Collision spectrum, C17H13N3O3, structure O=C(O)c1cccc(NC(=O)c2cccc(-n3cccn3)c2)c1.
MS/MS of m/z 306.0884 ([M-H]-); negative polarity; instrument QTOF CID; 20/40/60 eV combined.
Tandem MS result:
Mz = [67.0304,116.0473,143.0607,162.0208,235.0886,262.0971,306.0882]
relInt = [8,3,38,6,25,33,100]
